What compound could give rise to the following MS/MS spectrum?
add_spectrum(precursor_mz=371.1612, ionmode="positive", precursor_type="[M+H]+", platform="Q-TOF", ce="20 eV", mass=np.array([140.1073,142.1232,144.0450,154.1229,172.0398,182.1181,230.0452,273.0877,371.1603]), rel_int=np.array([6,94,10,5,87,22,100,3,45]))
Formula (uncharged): C20H22N2O5
Molecular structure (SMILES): O=C(OCC(=O)N1CCOC2CCCCC21)c1cc2ccccc2c(=O)[nH]1
